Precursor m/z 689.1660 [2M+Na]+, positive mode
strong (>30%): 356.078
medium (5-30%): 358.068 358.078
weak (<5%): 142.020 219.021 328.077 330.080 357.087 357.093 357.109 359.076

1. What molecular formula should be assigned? C16H16ClN3O3
2. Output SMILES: Cc1cc(C(=O)N(C)C2CCN(c3ccccc3Cl)C2=O)on1
3. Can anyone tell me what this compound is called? N-[1-(2-chlorophenyl)-2-oxopyrrolidin-3-yl]-N,3-dimethyl-1,2-oxazole-5-carboxamide
4. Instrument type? Bruker timsTOF Pro 2
5. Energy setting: 60 eV
6. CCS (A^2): 245.8
